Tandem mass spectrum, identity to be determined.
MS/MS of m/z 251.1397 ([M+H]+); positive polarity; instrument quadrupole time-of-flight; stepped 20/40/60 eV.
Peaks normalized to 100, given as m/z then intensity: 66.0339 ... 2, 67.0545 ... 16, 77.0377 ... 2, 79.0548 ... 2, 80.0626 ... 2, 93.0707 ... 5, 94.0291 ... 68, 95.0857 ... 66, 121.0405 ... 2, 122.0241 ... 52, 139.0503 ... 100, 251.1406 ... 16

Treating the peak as [M+H]+ leaves a neutral of 251.1397 - 1.0073 = 250.1324 Da.
Neutral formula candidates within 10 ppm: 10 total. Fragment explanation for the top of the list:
C13H18N2O3 +2.7 ppm, 100%
C8H19ClN6O +6.1 ppm, 75%
C7H19N6O2P +6.8 ppm, 61%
C11H15FN6 -7.2 ppm, 52%
C13H18F4 -8.2 ppm, 29%
The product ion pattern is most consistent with C13H18N2O3 (mass error +2.7 ppm, RDBE 6).
What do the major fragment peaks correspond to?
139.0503 C6H7N2O2+, loss of C7H12O
122.0241 C6H4NO2+, loss of C7H15NO
95.0857 C7H11+, loss of C6H8N2O3
94.0291 C5H4NO+, loss of C8H15NO2
93.0707 C7H9+, loss of C6H10N2O3
67.0545 C5H7+, loss of C8H12N2O3
Substructure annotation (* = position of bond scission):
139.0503 *NC(=O)c1ncccc1O
122.0241 *C(=O)c1ncccc1O
95.0857 *CC1CCC(*)CC1
94.0291 *c1ncccc1O
The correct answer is 3-hydroxy-N-[(1s,4s)-4-(hydroxymethyl)cyclohexyl]pyridine-2-carboxamide, C13H18N2O3, SMILES O=C(NC1CCC(CO)CC1)c1ncccc1O.
